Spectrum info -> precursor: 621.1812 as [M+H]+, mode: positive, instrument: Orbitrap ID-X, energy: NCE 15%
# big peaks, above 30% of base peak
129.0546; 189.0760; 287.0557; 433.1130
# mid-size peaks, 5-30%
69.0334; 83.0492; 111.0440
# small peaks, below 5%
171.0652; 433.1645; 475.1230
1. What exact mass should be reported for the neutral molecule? 620.1741
2. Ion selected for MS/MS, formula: C29H33O15+
3. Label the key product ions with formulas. 433.1130 C21H21O10+, 287.0557 C15H11O6+, 189.0760 C8H13O5+, 129.0546 C6H9O3+, 111.0440 C6H7O2+
4. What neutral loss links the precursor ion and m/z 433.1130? C8H12O5
5. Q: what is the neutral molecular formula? C29H32O15
6. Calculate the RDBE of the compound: 14
7. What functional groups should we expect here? ester; phenol; alcohol; glycoside; benzene ring
8. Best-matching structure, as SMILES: CC(=O)OC1C(C)OC(Oc2c(-c3ccc(O)cc3)oc3cc(OC4OC(C)C(O)C(O)C4O)cc(O)c3c2=O)C(O)C1O
9. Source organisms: Epimedium sutchuenense, Dryopteris crassirhizoma
